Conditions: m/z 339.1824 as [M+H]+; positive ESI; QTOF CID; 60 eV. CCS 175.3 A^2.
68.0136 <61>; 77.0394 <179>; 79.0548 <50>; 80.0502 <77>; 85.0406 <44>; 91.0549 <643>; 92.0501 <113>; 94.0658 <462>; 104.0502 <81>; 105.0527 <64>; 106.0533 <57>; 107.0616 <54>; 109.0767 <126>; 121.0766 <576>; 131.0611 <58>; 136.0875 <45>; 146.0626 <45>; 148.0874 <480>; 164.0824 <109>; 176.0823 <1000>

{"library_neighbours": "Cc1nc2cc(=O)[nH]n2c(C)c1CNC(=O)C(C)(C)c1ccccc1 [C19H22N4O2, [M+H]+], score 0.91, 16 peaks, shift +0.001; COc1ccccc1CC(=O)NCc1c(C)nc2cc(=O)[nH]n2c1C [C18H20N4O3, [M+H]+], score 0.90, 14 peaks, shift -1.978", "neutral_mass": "338.1743", "formula": "C19H22N4O2", "smiles": "Cc1nc2cc(=O)[nH]n2c(C)c1CNC(=O)C(C)Cc1ccccc1"}
